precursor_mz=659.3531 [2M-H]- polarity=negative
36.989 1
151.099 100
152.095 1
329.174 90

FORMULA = C16H22N6O2
SMILES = Cc1nc(C2CCN(C(=O)c3c[nH]nc3C3CCOCC3)C2)n[nH]1
INSTRUMENT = Bruker timsTOF Pro 2
COLLISION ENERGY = 60 eV
CCS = 270.8
